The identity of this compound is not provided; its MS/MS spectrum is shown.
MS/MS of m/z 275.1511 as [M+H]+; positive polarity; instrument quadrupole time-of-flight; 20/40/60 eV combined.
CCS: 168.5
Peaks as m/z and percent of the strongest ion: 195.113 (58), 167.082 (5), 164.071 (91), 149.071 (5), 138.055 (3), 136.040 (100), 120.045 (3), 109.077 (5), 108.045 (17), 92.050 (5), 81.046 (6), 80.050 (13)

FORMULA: C14H18N4O2
SMILES: c1(CN(C)C(=O)c2ccc(C)nc2OCC)c[nH]cn1
